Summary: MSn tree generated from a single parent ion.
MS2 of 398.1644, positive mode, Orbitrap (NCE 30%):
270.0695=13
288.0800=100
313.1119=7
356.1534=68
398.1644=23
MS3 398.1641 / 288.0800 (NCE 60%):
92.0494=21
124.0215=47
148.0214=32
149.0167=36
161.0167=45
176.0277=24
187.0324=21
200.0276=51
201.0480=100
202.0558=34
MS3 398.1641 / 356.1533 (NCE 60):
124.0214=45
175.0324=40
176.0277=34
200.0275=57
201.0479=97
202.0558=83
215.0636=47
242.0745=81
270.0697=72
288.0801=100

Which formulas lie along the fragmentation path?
C20H24N5O2S+, minus C2H2O gives C18H22N5OS+
- Ionization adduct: [M+H]+
- State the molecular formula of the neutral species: C20H23N5O2S
- Inferred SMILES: CC(=O)N1CCN(C(=O)c2cc(C(C)C)n(-c3nc4ccccc4s3)n2)CC1
